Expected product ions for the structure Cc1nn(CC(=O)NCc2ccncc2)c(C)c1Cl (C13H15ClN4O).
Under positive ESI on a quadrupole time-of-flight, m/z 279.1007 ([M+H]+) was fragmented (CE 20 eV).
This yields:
strong (>30%): 149.071 [C8H9N2O+] 279.101 [C13H16ClN4O+]
medium (5-30%): 143.038 [C6H8ClN2+] 106.065
weak (<5%): 121.076 [C7H9N2+] 107.060 [C6H7N2+] 131.061 [C8H7N2+]
